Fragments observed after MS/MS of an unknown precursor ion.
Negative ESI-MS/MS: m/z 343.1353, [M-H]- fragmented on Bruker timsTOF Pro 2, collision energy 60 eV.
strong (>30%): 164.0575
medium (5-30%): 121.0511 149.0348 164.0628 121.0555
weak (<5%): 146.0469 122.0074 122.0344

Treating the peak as [M-H]- leaves a neutral of 343.1353 + 1.0073 = 344.1426 Da.
Within 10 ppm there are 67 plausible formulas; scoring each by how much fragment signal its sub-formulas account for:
C13H21FN6O2S -1.4 ppm, 100%
C16H20N6OS +1.9 ppm, 100%
C14H25N4O2PS -2.9 ppm, 100%
C15H22ClFN4O2 +3.0 ppm, 98%
C13H18F2N6O3 +5.0 ppm, 100%
Candidates C16H20N6OS and C13H18F2N6O3 explain the spectrum equally; C16H20N6OS is correct (+1.9 ppm, RDBE 10).
Going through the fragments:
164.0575 C6H6N5O-, loss of C10H13NS
149.0348 C5H3N5O-, loss of C11H16NS
121.0511 C5H5N4-, loss of C11H14N2OS
Structural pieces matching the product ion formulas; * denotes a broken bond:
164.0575 *Nc1nc2c(cnn2C)c(=O)[nH]1
149.0348 *Nc1nc2c(cnn2*)c(=O)[nH]1
Structure: Cn1ncc2c(=O)[nH]c(NCC(c3cccs3)N3CCCC3)nc21 (C16H20N6OS).
